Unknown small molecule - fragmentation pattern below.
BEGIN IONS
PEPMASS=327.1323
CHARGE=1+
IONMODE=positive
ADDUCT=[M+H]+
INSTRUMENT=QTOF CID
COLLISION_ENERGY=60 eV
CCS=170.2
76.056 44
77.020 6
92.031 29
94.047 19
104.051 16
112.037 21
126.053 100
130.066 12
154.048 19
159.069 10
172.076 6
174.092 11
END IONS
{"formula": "C16H17F3N2O2", "name": "2-[(2-ethylquinolin-4-yl)oxy]-N-methyl-N-(2,2,2-trifluoroethyl)acetamide", "smiles": "CCc1cc(OCC(=O)N(C)CC(F)(F)F)c2ccccc2n1"}
